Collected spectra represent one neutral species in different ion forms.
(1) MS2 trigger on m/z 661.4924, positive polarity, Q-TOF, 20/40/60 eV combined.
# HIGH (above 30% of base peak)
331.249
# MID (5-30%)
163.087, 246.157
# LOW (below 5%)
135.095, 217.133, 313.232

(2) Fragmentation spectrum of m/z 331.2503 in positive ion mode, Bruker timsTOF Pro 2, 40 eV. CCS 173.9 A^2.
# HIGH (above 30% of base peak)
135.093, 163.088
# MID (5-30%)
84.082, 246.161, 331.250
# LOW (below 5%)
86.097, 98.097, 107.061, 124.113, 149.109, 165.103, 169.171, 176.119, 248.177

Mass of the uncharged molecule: 330.2426 from 661.4924 as [2M+H]+, 330.2430 from 331.2503 as [M+H]+.
{"formula": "C19H30N4O", "fragments": "from the [2M+H]+ precursor, 331.249 C19H31N4O+; 163.087 C9H11N2O+", "smiles": "O=C(Cc1cnn2c1CCCC2)N1CCC(N2CCCCC2)CC1"}
